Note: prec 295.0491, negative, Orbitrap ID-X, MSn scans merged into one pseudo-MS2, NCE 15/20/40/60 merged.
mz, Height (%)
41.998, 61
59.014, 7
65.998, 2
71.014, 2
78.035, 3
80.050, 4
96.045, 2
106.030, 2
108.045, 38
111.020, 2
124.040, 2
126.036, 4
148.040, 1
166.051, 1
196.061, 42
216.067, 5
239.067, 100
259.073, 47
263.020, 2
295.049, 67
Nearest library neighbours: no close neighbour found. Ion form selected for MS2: [M+Cl]-. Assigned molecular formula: C10H13FN2O5. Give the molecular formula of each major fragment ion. 259.073 C10H12FN2O5-, 239.067 C10H11N2O5-, 216.067 C9H11FNO4-, 196.061 C9H10NO4-, 59.014 C2H3O2-, 41.998 CNO-. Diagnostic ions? 41.998 = cyanate. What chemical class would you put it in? Pyrimidine nucleosides / Pyrimidine 2-deoxyribonucleosides. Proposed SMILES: CC1(F)C(O)C(CO)OC1n1ccc(=O)[nH]c1=O.
